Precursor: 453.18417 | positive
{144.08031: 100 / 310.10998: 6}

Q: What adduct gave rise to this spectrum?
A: [M+H]+
Q: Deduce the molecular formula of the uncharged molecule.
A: C26H21FN6O
Q: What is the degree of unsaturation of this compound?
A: 19
Q: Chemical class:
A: Organoheterocyclic compounds > Azoles > Pyrazoles
Q: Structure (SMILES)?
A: CCc1nn2c(nnc3c(=O)n(CCc4c[nH]c5ccccc45)ccc32)c1-c1ccc(F)cc1
Q: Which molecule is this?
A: 2-ethyl-3-(4-fluorophenyl)-7-[2-(1H-indol-3-yl)ethyl]pyrazolo[5,1-c]pyrido[4,3-e][1,2,4]triazin-6(7H)-one
Q: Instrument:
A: Orbitrap ID-X
Q: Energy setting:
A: NCE 30%
